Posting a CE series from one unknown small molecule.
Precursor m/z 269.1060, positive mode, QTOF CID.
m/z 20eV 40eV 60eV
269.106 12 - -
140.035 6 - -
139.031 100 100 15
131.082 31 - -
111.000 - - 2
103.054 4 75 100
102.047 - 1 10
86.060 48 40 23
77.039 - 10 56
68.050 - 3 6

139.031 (C8H8Cl+) is most intense at low collision energy but is overtaken by 103.054 (C8H7+) at high collision energy.
{"adduct": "[M+H]+", "fragments": "139.031 C8H8Cl+; 131.082 C5H11N2O2+; 103.054 C8H7+; 86.060 C4H8NO+; 77.039 C6H5+", "formula": "C13H17ClN2O2", "smiles": "CC(NC(=O)C1CC(O)CN1)c1ccc(Cl)cc1"}
